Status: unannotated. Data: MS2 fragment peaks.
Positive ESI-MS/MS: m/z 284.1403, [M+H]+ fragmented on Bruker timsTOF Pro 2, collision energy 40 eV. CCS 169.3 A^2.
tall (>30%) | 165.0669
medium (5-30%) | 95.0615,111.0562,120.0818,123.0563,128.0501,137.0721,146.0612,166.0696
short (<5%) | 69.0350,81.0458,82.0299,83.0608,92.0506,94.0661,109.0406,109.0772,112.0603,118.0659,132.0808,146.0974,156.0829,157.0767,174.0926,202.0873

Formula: C16H17N3O2
Groups: amide, benzene ring
Name: 3-(5-cyclopropyl-1,3,4-oxadiazol-2-yl)-1-(2,3-dihydro-1H-indol-1-yl)propan-1-one
Smiles: O=C(CCc1nnc(C2CC2)o1)N1CCc2ccccc21
